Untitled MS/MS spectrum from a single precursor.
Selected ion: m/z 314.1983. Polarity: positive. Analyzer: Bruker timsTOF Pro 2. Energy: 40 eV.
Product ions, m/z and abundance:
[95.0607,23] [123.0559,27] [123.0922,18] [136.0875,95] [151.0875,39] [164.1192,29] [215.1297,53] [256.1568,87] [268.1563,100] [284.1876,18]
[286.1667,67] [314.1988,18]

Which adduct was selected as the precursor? [M+H]+
Chemical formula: C17H23N5O
Deduced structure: Cc1cc(NC2CCOC2c2ccnn2C)nc(C2CCC2)n1
Name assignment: 2-cyclobutyl-6-methyl-N-[(2S,3S)-2-(1-methyl-1H-pyrazol-5-yl)oxolan-3-yl]pyrimidin-4-amine
